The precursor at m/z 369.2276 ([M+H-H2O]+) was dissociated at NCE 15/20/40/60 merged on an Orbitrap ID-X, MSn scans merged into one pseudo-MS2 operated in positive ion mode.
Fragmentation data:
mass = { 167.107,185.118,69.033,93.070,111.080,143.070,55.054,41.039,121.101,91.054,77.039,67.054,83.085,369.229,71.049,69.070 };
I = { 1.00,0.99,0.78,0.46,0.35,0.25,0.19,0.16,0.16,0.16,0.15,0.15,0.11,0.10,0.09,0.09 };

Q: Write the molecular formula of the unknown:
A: C20H34O7
Q: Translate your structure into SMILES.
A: CC(O)CC1CCC(C(C)C(=O)OC(C)CC2CCC(C(C)C(=O)O)O2)O1
